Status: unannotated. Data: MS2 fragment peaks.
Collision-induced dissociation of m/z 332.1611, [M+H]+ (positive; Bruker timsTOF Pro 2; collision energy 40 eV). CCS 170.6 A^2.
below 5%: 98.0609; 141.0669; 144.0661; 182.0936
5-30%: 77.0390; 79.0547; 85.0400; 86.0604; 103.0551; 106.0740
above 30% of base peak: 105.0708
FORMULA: C17H21N3O4
GROUPS: amide, benzene ring, morpholine
SMILES: Cc1nnc(C2COCCN2C(=O)COCCc2ccccc2)o1
NAME: 1-[3-(5-methyl-1,3,4-oxadiazol-2-yl)morpholin-4-yl]-2-(2-phenylethoxy)ethan-1-one
